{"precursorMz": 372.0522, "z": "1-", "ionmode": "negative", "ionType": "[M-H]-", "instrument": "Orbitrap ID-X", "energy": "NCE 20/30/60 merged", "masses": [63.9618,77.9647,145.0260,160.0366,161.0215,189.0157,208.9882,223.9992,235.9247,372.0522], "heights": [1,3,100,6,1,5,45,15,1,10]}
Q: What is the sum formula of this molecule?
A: C16H14F3NO4S
Q: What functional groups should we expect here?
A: carboxylic acid; sulfonamide; benzene ring; trifluoromethyl
Q: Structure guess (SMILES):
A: O=C(O)C(Cc1ccccc1)NS(=O)(=O)c1ccccc1C(F)(F)F
